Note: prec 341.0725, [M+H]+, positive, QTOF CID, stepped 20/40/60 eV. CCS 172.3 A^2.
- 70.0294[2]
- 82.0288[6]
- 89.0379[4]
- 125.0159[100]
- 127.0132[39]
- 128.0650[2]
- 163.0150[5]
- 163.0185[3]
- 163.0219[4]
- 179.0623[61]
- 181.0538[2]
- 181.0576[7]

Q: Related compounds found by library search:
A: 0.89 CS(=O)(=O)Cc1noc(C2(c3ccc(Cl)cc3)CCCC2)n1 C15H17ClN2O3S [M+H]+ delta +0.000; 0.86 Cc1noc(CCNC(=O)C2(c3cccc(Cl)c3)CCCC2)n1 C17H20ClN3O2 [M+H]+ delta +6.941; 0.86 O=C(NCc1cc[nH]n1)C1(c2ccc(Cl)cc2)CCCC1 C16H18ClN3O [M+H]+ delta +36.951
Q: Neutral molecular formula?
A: C15H17ClN2O3S
Q: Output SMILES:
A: o1ccc(CS(=O)(=O)NC(c2ccc(Cl)cc2)C2CCC2)n1
